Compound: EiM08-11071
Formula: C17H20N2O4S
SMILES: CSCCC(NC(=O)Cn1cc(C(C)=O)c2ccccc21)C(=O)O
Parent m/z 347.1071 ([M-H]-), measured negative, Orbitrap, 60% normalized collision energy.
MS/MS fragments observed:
* 172.075,5 "C11H10NO-"
* 170.060,19 "C11H8NO-"
* 158.060,91 "C10H8NO-"
* 157.052,16
* 130.065,17 "C9H8N-"
* 128.050,63 "C9H6N-"
* 116.050,18 "C8H6N-"
* 46.995,100 "CH3S-"
